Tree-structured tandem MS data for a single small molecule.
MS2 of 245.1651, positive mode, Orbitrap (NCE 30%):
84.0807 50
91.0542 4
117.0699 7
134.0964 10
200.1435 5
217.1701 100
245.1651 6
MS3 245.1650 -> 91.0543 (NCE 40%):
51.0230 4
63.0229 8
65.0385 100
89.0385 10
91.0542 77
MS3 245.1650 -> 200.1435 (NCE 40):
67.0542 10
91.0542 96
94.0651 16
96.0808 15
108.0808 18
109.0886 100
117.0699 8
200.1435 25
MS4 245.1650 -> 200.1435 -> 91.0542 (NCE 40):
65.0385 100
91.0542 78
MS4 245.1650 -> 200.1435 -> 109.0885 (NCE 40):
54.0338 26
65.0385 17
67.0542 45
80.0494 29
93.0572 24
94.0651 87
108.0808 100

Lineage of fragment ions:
C15H21N2O+ -(C8H14N2O)-> C7H7+
C15H21N2O+ -(CH3NO)-> C14H18N+ -(C7H11N)-> C7H7+
C15H21N2O+ -(CH3NO)-> C14H18N+ -(C7H7)-> C7H11N+
1. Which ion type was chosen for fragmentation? [M+H]+
2. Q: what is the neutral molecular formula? C15H20N2O
3. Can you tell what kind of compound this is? Amino acids, peptides, and analogues
4. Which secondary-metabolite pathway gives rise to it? Alkaloids / Lysine alkaloids
5. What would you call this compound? Verruculotoxin
6. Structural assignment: O=C1NC(Cc2ccccc2)CN2CCCCC12
